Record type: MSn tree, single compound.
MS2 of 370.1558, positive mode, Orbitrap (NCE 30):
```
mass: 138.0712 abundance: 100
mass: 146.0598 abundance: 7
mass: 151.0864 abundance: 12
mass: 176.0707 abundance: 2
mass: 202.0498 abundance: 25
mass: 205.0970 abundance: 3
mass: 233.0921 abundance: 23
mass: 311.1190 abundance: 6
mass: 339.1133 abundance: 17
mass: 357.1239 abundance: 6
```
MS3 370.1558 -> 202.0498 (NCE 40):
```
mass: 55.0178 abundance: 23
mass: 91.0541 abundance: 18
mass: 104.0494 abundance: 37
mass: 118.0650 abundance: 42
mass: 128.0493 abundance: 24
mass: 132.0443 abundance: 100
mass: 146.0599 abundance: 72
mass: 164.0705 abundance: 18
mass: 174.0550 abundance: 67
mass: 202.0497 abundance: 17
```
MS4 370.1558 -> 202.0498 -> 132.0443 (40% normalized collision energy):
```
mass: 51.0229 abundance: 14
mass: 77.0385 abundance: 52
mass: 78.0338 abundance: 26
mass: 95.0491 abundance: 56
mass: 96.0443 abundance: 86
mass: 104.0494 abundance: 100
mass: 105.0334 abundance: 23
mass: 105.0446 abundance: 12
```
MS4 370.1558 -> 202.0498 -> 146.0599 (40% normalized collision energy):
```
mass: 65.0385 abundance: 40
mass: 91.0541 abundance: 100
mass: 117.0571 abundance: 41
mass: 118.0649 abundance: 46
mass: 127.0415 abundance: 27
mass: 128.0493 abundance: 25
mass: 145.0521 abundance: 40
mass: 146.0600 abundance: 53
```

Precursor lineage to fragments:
C20H21FN3O3+ -(C9H13FN2)-> C11H8NO3+ -(C3H2O2)-> C8H6NO+
C20H21FN3O3+ -(C9H13FN2)-> C11H8NO3+ -(C2O2)-> C9H8NO+
Adduct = [M+H]+
Formula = C20H20FN3O3
Smiles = CNC(=O)c1cccc(NC(=O)C2CC(=O)N(c3ccc(F)c(C)c3)C2)c1
